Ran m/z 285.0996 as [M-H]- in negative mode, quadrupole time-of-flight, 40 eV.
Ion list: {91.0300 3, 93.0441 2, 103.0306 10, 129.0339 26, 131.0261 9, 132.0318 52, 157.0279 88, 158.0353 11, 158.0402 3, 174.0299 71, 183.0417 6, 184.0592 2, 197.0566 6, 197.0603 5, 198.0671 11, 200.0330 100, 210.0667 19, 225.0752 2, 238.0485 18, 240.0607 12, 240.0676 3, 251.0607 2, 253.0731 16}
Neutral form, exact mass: 286.1066. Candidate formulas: C14H14N4O3 (+1.0 ppm), C12H16F2N4S (+1.8 ppm), C8H15N8O2P (+4.6 ppm), C7H19FN6OS2 (+8.0 ppm); 31 CHNOPSFCl formulas within 10 ppm. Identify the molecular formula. C14H14N4O3. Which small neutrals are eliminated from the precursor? CH4O (methanol) to 253.0731. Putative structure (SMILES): COCC1(c2noc(-c3cccc4[nH]c(=O)[nH]c34)n2)CC1.
